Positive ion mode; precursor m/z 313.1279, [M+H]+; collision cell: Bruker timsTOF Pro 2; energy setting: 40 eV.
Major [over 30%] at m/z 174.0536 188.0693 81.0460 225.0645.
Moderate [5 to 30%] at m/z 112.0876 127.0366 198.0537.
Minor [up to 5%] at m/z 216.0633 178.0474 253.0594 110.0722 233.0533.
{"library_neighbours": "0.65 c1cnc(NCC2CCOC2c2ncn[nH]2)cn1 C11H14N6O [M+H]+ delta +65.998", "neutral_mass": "312.1198", "formula": "C14H15F3N4O", "smiles": "[nH]1cnc(CN(C)C(=O)C(N)c2cccc(C(F)(F)F)c2)c1"}
